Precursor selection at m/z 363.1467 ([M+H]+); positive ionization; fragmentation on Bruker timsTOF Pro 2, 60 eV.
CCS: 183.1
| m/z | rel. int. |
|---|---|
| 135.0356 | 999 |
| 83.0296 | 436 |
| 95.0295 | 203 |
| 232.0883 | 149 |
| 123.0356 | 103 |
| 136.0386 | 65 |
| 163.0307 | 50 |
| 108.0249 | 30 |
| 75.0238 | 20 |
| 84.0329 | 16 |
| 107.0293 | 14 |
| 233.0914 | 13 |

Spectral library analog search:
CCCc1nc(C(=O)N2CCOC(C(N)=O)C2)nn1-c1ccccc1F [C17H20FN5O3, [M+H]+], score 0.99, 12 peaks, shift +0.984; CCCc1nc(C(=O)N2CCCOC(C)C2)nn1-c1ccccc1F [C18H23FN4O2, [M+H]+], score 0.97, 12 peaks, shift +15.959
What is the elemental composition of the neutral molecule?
C17H19FN4O4
Assign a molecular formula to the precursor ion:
C17H20FN4O4+
Rings/DBs:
10
Structure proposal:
C(=O)(c1nc(CCC)n(-c2ccccc2F)n1)N1CCOC(C(=O)O)C1
Substance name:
4-[1-(2-fluorophenyl)-5-propyl-1H-1,2,4-triazole-3-carbonyl]morpholine-2-carboxylic acid
